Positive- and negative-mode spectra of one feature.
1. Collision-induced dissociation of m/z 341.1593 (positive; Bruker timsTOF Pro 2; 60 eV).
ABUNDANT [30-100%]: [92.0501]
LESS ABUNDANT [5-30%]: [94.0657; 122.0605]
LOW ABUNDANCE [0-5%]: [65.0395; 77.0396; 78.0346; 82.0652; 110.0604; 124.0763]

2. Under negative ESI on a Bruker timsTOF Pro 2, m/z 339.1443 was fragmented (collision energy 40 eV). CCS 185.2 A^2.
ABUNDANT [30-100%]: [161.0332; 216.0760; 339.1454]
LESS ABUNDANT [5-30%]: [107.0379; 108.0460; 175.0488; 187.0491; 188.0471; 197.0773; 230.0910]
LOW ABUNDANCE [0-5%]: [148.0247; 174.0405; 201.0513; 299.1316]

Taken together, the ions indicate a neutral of 340.1520 from 341.1593 as [M+H]+; 340.1516 from 339.1443 as [M-H]-.
Composition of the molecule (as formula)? C16H19F3N4O. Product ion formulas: from the [M-H]- precursor, 230.0910 C10H11F3N3-, 216.0760 C9H9F3N3-, 175.0488 C7H6F3N2-, 161.0332 C6H4F3N2-, 108.0460 C6H6NO-. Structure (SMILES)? COc1ncccc1CN1CCC(c2nc(C(F)(F)F)c[nH]2)CC1.
